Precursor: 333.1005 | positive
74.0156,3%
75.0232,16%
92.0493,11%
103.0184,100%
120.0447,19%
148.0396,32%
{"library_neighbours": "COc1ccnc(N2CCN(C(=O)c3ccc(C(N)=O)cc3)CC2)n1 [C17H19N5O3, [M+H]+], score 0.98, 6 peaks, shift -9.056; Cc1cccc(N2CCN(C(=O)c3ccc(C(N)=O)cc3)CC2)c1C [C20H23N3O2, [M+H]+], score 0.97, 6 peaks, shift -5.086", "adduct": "[M+H]+", "formula": "C17H17ClN2O3", "precursor_ion": "C17H18ClN2O3+", "fragments": "148.0396 C8H6NO2+; 120.0447 C7H6NO+; 103.0184 C7H3O+; 92.0493 C6H6N+; 75.0232 C6H3+; 74.0156 C6H2+", "rdbe": "10", "smiles": "CC(CNC(=O)c1ccc(C(N)=O)cc1)Oc1ccccc1Cl", "instrument": "Bruker timsTOF Pro 2", "collision_energy": "60 eV", "ccs": "180.1"}
